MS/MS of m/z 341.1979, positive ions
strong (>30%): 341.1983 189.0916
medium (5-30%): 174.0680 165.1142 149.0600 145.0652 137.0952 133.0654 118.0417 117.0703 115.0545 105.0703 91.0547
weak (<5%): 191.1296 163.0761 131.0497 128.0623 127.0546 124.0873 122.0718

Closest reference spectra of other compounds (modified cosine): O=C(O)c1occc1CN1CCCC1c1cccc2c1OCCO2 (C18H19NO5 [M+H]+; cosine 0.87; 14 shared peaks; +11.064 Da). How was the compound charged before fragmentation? [M+H]+. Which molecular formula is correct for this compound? C19H24N4O2. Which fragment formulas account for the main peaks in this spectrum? 189.0916 C12H13O2+, 149.0600 C9H9O2+, 145.0652 C10H9O+, 137.0952 C9H13O+, 133.0654 C9H9O+, 118.0417 C6H4N3+, 117.0703 C9H9+, 115.0545 C9H7+. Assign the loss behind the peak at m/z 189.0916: C7H12N4. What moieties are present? tertiary amine, benzene ring, pyrrolidine, pyrimidine. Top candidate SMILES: n1ccc(CN2CCCC2c2cccc3c2OCCO3)nc1N(C)C. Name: 4-{[2-(2,3-dihydro-1,4-benzodioxin-5-yl)pyrrolidin-1-yl]methyl}-N,N-dimethylpyrimidin-2-amine. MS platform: Bruker timsTOF Pro 2. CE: 20/40/60 eV combined. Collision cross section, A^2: 177.9.
